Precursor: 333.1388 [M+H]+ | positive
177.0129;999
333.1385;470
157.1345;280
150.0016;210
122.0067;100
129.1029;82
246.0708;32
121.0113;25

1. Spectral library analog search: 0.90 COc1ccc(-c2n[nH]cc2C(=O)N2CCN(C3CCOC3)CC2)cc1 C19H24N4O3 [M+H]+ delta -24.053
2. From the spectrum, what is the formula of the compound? C16H20N4O2S
3. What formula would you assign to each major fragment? 246.0708 C12H12N3OS+; 177.0129 C8H5N2OS+; 157.1345 C8H17N2O+; 129.1029 C6H13N2O+
4. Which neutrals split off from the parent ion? C4H9NO (morpholine) to 246.0708
5. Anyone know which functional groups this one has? amide, tertiary amine, morpholine, pyrrolidine, thiophene, pyrazole
6. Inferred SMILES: O=C(c1c[nH]nc1-c1ccsc1)N1CCC(N2CCOCC2)C1
7. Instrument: Bruker timsTOF Pro 2
8. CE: stepped 20/40/60 eV
9. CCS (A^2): 172.6
